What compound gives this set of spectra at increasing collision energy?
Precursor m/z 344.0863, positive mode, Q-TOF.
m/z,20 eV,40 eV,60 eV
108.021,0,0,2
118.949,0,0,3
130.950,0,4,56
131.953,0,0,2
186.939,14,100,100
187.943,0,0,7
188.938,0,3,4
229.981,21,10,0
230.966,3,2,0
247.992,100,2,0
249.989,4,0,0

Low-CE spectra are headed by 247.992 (C8H11BrNO3+); high-CE spectra are headed by 186.939 (C6H4BrO2+).
Ionization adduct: [M+H]+
What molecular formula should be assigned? C15H22BrNO3
Predicted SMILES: Cc1cc(Br)oc1C(=O)NCCOC1CCCCCC1
